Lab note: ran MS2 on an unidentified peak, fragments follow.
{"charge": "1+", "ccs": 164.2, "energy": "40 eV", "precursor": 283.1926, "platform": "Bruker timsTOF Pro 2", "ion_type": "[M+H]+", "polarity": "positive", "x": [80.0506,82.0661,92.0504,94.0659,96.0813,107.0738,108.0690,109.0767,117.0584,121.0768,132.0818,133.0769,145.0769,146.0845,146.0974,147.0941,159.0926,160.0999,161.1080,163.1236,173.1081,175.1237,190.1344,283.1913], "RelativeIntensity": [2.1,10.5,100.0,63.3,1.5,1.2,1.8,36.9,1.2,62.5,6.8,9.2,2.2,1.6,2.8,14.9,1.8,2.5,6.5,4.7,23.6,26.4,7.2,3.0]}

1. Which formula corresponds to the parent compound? C17H22N4
2. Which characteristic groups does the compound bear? tertiary amine; aniline nitrogen; pyridine; pyrrolidine
3. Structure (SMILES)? Cc1ccnc(NCC2CCN(Cc3cccnc3)C2)c1
